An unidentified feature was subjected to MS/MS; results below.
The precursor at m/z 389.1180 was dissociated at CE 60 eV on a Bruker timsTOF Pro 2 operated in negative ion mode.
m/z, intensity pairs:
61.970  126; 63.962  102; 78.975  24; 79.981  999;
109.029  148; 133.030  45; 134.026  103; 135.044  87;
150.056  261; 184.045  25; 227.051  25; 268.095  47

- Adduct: [M-H]-
- Anyone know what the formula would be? C19H22N2O5S
- Compound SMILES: Cc1cc(C(=O)NC(C)c2ccc3c(c2)OCCO3)cc(S(N)(=O)=O)c1C
